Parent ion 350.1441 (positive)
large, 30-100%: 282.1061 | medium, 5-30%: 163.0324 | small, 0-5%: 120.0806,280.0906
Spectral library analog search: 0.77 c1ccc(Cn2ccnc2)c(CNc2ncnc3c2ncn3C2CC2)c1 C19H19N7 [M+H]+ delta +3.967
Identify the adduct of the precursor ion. [M+H]+
Candidate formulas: C19H19N5S (+2.0 ppm), C10H23Cl2F2N7 (+2.3 ppm), C15H24FNO5S (+2.6 ppm), C17H21FN3O2P (+3.7 ppm), C11H23N7O2S2 (+3.9 ppm); 29 CHNOPSFCl formulas within 5 ppm
Q: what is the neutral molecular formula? C19H19N5S
What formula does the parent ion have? C19H20N5S+
Fragmentation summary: 282.1061 C16H16N3S+; 163.0324 C8H7N2S+
What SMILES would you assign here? Cc1nc(NCc2ccccc2Cn2ccnc2)c2c(C)csc2n1
Which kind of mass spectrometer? Orbitrap ID-X
Which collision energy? 30% (normalized)
